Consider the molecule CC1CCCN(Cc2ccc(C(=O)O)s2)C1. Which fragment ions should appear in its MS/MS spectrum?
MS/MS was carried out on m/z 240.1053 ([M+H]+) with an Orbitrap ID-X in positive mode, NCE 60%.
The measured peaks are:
strong (>30%): 113.005 141.000 97.010
medium (5-30%): 85.010 53.038 44.979
weak (<5%): 68.979 98.096
